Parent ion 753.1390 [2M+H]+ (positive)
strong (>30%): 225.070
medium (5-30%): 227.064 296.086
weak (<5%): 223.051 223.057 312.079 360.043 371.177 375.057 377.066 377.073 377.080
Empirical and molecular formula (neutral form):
C16H16N4O3S2
Assigned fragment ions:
296.086 C16H14N3OS+
Annotated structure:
CC1Cc2cc(S(N)(=O)=O)ccc2N1Cc1nc(-c2cccs2)no1
Instrument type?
Bruker timsTOF Pro 2
Which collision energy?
40 eV
Collision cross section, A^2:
255.3
